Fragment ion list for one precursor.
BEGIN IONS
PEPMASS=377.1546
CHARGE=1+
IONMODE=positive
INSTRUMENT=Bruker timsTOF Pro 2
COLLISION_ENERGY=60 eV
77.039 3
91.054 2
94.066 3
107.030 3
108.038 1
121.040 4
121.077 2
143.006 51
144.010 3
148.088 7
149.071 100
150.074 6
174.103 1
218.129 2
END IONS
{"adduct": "[M+H]+", "formula": "C19H22ClFN4O", "smiles": "O=C(c1[nH]nc2c1CCCC2)N1CCN(Cc2c(F)cccc2Cl)CC1"}
